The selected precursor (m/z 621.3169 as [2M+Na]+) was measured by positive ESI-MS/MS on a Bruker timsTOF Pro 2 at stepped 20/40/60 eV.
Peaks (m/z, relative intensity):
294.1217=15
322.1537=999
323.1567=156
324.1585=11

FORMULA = C17H21N3O2
FRAGMENTS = 322.1537 C17H21N3NaO2+
SMILES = CCc1nnc(CNC(=O)C2(c3ccccc3C)CCC2)o1
